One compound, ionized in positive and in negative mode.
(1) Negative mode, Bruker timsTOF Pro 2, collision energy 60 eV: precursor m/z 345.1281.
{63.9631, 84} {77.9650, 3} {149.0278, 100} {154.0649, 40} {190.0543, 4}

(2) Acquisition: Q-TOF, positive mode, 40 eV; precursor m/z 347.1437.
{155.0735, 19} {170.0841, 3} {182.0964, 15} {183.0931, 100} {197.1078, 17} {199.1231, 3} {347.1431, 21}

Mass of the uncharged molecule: 346.1354 from 345.1281 as [M-H]-, 346.1364 from 347.1437 as [M+H]+.
- Give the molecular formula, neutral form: C18H22N2O3S
- Annotated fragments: from the [M-H]- precursor, 190.0543 C7H12NO3S-, 154.0649 C11H8N-, 149.0278 C5H9O3S-, 77.9650 NO2S-, 63.9631 O2S-
- Structure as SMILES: COCC1(S(=O)(=O)NC(C)c2ccc(-c3cccnc3)cc2)CC1
